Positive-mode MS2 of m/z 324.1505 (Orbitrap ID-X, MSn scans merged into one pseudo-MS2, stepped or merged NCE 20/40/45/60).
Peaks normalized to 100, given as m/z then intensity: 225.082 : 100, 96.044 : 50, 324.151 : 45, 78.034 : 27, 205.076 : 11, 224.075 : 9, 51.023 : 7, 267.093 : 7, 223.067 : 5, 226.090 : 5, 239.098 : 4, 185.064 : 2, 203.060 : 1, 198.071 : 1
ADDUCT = [M+H]+
FORMULA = C19H18FN3O
SMILES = O=C(CCc1c(-c2ccc(F)cc2)nc2ccccn12)NC1CC1
